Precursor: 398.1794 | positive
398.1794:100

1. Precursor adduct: [M+H]+
2. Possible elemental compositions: C18H22F3N5O2 (-1.1 ppm), C15H28F5NO3S (+2.8 ppm), C17H29F2NO5S (-3.3 ppm), C11H27F4N7S2 (+4.0 ppm), C15H31N3O5S2 (+4.1 ppm); 45 CHNOPSFCl formulas within 5 ppm
3. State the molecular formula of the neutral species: C18H22F3N5O2
4. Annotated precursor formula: C18H23F3N5O2+
5. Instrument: Orbitrap ID-X
6. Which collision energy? 20% (normalized)
